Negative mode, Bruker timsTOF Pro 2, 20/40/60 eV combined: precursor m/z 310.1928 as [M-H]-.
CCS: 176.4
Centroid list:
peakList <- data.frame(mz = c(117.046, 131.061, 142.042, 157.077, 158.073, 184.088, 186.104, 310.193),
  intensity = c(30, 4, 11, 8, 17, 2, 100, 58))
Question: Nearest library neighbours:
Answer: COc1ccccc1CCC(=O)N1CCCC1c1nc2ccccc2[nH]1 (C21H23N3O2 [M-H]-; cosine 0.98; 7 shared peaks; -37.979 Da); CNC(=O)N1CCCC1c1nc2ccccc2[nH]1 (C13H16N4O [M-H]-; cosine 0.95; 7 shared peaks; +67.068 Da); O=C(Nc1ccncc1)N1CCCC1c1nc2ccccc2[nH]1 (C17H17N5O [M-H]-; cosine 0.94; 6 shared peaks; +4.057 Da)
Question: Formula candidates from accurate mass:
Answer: C19H25N3O (+1.0 ppm), C11H29N5O3S (+3.1 ppm), C17H30NO2P (-4.3 ppm); 16 CHNOPSFCl formulas within 10 ppm
Question: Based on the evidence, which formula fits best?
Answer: C19H25N3O
Question: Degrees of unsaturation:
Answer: 9
Question: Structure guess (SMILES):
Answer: O=C(CCC1CCCC1)N1CCCC1c1nc2ccccc2[nH]1
